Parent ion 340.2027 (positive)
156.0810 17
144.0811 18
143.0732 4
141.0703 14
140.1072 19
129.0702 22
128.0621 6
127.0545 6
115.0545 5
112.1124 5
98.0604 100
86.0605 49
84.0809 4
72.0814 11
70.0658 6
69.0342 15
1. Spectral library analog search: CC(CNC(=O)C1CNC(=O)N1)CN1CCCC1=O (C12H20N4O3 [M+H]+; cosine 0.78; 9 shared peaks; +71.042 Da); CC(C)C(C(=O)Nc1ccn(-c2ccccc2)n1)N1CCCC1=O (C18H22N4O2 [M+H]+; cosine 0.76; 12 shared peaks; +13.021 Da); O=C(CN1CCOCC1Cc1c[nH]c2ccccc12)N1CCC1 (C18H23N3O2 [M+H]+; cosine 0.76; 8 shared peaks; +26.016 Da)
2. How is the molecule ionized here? [M+H]+
3. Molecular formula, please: C20H25N3O2
4. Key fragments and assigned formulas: 129.0702 C10H9+, 98.0604 C5H8NO+, 86.0605 C4H8NO+
5. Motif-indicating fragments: 70.0658 = pyrrolinium (proline/pyrrolidine immonium)
6. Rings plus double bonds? 10
7. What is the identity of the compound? N-(naphthalen-1-yl)-2-{[2-(propan-2-yl)pyrrolidin-3-yl]formamido}acetamide
8. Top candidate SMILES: CC(C)C1NCCC1C(=O)NCC(=O)Nc1cccc2ccccc12
9. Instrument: Bruker timsTOF Pro 2
10. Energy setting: 60 eV
11. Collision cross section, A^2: 190.3
